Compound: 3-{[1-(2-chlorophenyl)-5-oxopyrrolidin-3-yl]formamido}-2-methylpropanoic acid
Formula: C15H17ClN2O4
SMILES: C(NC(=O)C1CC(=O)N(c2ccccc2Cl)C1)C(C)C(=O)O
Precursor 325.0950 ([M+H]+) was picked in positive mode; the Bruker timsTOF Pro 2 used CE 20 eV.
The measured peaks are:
SMALL PEAKS [below 5%]: 194.038 [C10H9ClNO+],240.043. MID-SIZE PEAKS [5-30%]: 325.096 [C15H18ClN2O4+],168.067 [C8H10NO3+],186.077 [C8H12NO4+],307.085 [C15H16ClN2O3+]. BIG PEAKS [above 30% of base peak]: 140.027 [C7H7ClN+].
Ion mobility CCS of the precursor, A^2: 172.6
